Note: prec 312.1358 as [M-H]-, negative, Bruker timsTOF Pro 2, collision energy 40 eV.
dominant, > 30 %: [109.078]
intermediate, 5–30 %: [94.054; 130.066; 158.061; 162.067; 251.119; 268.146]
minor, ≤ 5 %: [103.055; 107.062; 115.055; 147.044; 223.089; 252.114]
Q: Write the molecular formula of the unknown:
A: C17H19N3O3
Q: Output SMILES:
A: Cc1nn(C)c(C)c1C(=O)N1Cc2ccccc2CC1C(=O)O
